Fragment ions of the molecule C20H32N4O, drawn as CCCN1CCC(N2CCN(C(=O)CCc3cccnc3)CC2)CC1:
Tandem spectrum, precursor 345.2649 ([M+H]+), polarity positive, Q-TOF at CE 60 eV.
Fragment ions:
mz: 72.082 82.067 84.081 86.098 98.098 124.111 126.128
Abund: 7 5 32 4 28 4 100
CCS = 177.6
